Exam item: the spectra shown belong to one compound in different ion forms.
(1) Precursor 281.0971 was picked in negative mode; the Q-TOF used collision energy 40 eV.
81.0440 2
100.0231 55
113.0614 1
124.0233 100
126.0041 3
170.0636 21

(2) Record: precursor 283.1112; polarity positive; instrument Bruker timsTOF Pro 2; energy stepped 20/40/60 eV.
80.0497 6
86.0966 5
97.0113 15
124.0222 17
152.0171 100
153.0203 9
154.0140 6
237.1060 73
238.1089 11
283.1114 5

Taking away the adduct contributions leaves 282.1044 from 281.0971 as [M-H]-, 282.1039 from 283.1112 as [M+H]+.
Assigned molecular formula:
C13H18N2O3S
Exercise: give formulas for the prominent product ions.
from the [M-H]- precursor, 124.0233 C6H6NS-
Which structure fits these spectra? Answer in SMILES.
CCCC(C)(NC(=O)c1csc(C2CC2)n1)C(=O)O
Which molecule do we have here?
2-[(2-cyclopropyl-1,3-thiazol-4-yl)formamido]-2-methylpentanoic acid
